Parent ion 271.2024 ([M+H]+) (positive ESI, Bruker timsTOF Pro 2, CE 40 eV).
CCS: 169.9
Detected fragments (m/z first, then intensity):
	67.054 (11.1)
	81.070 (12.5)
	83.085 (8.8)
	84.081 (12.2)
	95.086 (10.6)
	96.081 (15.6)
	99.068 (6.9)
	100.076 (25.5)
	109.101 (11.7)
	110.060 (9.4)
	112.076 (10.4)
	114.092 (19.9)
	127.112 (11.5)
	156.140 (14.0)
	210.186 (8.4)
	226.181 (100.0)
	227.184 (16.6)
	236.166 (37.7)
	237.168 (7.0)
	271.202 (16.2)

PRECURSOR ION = C14H27N2O3+
FRAGMENTS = 236.166 C14H22NO2+, 226.181 C13H24NO2+, 100.076 C5H10NO+
FORMULA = C14H26N2O3
RDBE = 3
NAME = 3-hydroxy-1-[3-(oxan-4-yl)propyl]piperidine-3-carboxamide
SMILES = NC(=O)C1(O)CCCN(CCCC2CCOCC2)C1
